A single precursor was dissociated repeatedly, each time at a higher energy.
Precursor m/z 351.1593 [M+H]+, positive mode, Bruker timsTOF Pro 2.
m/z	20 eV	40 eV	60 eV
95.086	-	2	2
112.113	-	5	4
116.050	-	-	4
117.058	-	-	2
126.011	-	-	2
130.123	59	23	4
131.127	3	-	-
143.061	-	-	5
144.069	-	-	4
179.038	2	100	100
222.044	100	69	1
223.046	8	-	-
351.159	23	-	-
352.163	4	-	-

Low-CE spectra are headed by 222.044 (C10H9ClN3O+); high-CE spectra are headed by 179.038 (C9H8ClN2+).
Question: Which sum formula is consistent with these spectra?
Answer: C17H23ClN4O2
Question: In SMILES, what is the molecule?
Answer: Cn1c(CNC(=O)N2CCCC(C)(CO)C2)nc2cccc(Cl)c21
Question: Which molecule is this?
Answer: N-[(7-chloro-1-methyl-1H-1,3-benzodiazol-2-yl)methyl]-3-(hydroxymethyl)-3-methylpiperidine-1-carboxamide
